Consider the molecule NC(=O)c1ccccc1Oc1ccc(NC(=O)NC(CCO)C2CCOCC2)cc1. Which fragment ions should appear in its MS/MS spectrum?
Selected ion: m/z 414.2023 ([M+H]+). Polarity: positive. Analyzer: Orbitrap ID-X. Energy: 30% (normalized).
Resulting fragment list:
s, over 30%: 212.0709 [C13H10NO2+] / 160.1332 [C8H18NO2+]
m, 5 to 30%: 255.0767 [C14H11N2O3+] / 238.0502 [C14H8NO3+] / 229.0975 [C13H13N2O2+] / 143.1067 [C8H15O2+] / 107.0854 [C8H11+] / 95.0855 [C7H11+] / 81.0698 [C6H9+] / 79.0541 [C6H7+]
w, up to 5%: 125.0961 [C8H13O+] / 113.0961 [C7H13O+]
